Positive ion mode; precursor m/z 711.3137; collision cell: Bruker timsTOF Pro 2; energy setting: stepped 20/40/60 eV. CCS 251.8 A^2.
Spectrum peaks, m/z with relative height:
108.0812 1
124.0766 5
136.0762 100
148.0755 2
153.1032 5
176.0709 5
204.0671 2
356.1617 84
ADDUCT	[2M+H]+
FORMULA	C19H21N3O4
FRAGMENTS	356.1617 C19H22N3O4+, 176.0709 C10H10NO2+, 153.1032 C8H13N2O+, 136.0762 C8H10NO+, 124.0766 C7H10NO+
SMILES	N(Cc1c(C)cc(C)[nH]c1=O)C(=O)CN1C(=O)C(C)Oc2ccccc21
